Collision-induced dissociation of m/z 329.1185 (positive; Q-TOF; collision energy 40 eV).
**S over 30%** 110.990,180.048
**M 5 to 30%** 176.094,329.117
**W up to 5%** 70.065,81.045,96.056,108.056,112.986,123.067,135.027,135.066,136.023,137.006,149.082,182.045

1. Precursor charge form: [M+H]+
2. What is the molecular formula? C15H16N6OS
3. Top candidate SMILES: Cc1nc2cncc(N3CCN(C(=O)c4cccs4)CC3)n2n1
